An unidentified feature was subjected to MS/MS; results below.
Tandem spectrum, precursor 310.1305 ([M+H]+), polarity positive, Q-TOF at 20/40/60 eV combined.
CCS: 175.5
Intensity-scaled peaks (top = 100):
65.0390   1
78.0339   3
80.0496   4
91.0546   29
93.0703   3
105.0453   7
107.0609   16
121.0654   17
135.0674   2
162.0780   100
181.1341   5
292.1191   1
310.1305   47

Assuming [M+H]+, what neutral mass results? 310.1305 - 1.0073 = 309.1232 Da.
formula_candidates=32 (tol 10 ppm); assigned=C16H15N5O2; error=+2.1 ppm; rdbe=12
Here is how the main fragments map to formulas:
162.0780 C7H8N5+, loss of C9H8O2
121.0654 C8H9O+, loss of C8H7N5O
91.0546 C7H7+, loss of C9H9N5O2; benzyl/tropylium
80.0496 C5H6N+, loss of C11H10N4O2
Substructure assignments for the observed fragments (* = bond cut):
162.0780 *Nc1nnc(-c2ccccn2)[nH]1
121.0654 *Cc1ccccc1OC
91.0546 *Cc1ccccc1*
80.0496 *c1ccccn1
Hit: 2-(2-methoxyphenyl)-N-[5-(pyridin-2-yl)-4H-1,2,4-triazol-3-yl]acetamide, C16H15N5O2, COc1ccccc1CC(=O)Nc1nnc(-c2ccccn2)[nH]1
